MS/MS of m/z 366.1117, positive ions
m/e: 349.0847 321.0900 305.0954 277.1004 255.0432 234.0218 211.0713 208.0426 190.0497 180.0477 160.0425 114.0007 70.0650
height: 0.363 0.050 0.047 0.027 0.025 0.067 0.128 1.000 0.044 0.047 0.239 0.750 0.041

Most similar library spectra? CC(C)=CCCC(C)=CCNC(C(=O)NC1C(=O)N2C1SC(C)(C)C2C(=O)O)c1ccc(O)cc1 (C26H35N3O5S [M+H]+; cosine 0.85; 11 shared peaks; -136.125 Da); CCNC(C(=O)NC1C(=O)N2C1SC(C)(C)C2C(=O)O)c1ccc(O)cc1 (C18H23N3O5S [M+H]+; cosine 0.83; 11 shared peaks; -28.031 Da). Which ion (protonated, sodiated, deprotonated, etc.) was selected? [M+H]+. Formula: C16H19N3O5S. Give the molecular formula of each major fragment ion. 349.0847 C16H17N2O5S+; 208.0426 C10H10NO2S+; 114.0007 C4H4NOS+. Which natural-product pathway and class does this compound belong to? Amino acids and Peptides > β-lactams > Penicillins. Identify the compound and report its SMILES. CC1(C)SC2C(NC(=O)C(N)c3ccc(O)cc3)C(=O)N2C1C(=O)O. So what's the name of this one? amoxicillin. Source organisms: Podophyllum peltatum, Arundo donax. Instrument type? Orbitrap ID-X. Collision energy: 15% (normalized).
